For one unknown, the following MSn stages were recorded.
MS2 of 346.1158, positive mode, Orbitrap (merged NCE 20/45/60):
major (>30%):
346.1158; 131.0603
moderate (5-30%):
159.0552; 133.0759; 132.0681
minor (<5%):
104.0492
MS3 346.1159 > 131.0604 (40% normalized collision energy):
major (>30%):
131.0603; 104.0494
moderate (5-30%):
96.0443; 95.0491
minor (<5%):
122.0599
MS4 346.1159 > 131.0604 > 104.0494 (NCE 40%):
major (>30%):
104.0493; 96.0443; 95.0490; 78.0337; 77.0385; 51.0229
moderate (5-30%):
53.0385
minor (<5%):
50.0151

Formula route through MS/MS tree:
C18H15F3N3O+ -(C10H8F3NO)-> C8H7N2+ -(CHN)-> C7H6N+
ADDUCT	[M+H]+
FORMULA	C18H14F3N3O
SMILES	O=C(Cc1c[nH]c2ncccc12)N1CCc2c1cccc2C(F)(F)F
